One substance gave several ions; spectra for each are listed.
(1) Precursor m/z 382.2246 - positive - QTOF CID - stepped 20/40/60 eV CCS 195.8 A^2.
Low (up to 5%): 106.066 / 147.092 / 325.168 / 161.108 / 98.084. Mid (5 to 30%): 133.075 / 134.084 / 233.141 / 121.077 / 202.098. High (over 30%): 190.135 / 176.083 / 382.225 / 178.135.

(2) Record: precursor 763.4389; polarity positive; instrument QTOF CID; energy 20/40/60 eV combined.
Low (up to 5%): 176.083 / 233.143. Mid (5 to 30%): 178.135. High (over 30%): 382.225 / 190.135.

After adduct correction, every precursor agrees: 381.2173 from 382.2246 as [M+H]+, 381.2158 from 763.4389 as [2M+H]+.
1. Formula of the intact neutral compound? C21H27N5O2
2. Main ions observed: from the [2M+H]+ precursor, 382.225 C21H28N5O2+, 190.135 C11H16N3+, 178.135 C10H16N3+, 176.083 C9H10N3O+
3. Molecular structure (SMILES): CN1CCN(c2ccc(CNC(=O)NC3c4ccccc4CC3O)cn2)CC1
